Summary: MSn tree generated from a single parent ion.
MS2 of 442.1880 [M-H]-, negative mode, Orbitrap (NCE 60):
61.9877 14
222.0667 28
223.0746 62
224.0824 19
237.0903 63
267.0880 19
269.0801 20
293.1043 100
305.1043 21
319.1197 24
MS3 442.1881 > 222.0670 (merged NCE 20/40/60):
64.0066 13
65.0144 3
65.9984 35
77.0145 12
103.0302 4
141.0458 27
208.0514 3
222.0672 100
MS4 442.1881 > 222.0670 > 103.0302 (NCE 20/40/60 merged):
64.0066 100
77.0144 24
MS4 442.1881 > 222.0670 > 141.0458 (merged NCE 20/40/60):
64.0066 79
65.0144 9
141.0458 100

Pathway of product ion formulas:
C25H24N5O3- -(C12H16N2O2)-> C13H8N3O-
- Give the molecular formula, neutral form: C25H25N5O3
- Propose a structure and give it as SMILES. COc1ccccc1N1CCN(C(=O)c2c[nH]c3c(c(C)nn3-c3ccccc3)c2=O)CC1
